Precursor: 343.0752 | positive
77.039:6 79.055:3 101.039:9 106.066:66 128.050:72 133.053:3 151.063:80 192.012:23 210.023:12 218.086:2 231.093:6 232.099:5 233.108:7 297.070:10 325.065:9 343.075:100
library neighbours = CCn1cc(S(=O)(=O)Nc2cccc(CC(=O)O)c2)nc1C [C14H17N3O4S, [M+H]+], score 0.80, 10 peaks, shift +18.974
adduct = [M+H]+
neutral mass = 342.0674
formula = C17H14N2O4S
fragments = 297.070 C16H13N2O2S+; 192.012 C9H6NO2S+; 151.063 C8H9NO2+; 128.050 C9H6N+; 106.066 C7H8N+
smiles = O=C(O)Cc1cccc(NS(=O)(=O)c2cccc3cccnc23)c1
instrument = Bruker timsTOF Pro 2
collision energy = 20/40/60 eV combined
ccs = 167.3
